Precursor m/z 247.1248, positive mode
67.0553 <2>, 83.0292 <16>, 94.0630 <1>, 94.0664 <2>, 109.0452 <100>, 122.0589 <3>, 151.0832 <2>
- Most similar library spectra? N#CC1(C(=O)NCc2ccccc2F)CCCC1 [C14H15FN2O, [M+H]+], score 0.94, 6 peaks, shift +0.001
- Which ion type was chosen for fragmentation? [M+H]+
- What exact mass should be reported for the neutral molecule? 246.1168
- Give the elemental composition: C14H15FN2O
- Determine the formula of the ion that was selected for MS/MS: C14H16FN2O+
- Major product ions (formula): 109.0452 C7H6F+
- What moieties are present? amide, nitrile, benzene ring, aryl fluoride
- Predicted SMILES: C1CCC(C#N)(C(=O)NCc2ccc(F)cc2)C1
- Instrument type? Bruker timsTOF Pro 2
- Collision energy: 20/40/60 eV combined
- Collision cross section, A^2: 158.4
